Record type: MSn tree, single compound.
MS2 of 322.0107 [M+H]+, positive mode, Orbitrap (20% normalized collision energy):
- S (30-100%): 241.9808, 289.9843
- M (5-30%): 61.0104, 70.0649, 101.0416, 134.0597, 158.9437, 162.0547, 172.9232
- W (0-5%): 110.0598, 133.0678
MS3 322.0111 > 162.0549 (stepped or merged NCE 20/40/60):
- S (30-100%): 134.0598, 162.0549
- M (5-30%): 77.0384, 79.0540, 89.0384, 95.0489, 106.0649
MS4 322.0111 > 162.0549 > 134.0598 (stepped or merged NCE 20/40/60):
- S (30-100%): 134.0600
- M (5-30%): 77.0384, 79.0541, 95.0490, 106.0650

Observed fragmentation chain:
C11H17BrNO3S+ -(C2H9BrOS)-> C9H8NO2+ -(CO)-> C8H8NO+
Anyone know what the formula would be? C11H16BrNO3S
Assigned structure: COC(CCSC)CNC(=O)c1ccc(Br)o1
